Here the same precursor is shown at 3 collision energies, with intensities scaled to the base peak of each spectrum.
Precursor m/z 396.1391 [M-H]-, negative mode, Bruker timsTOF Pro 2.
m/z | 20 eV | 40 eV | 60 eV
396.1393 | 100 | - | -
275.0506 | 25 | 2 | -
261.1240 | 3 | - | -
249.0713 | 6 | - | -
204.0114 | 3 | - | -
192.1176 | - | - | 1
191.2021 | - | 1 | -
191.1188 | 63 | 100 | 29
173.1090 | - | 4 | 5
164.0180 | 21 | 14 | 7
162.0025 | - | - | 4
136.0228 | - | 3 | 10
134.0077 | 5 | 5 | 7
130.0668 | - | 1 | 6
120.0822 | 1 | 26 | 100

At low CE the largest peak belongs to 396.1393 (C21H22N3O3S-); by high CE, 120.0822 (C8H10N-) is largest.
{"formula": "C21H23N3O3S", "smiles": "Cc1ccc(C)c(NC(=O)CN(C)C(=O)CN2C(=O)CSc3ccccc32)c1"}
